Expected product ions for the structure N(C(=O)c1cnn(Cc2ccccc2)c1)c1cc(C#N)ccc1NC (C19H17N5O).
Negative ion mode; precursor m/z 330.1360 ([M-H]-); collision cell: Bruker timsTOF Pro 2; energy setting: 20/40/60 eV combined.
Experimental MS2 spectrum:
330.1366	100	C19H16N5O-
193.0523	76	C11H5N4-
172.0519	56	C9H6N3O-
157.0280	35	C8H3N3O-
285.1152	27	C18H13N4-
312.1262	23	C19H14N5-
157.0774	15	C10H9N2-
142.0409	12	C8H4N3-
131.0493	12
220.0628	9	C12H6N5-
129.0334	6
205.0386	5
146.0721	5	C8H8N3-
273.1140	3	C17H13N4-
206.0469	3	C11H4N5-
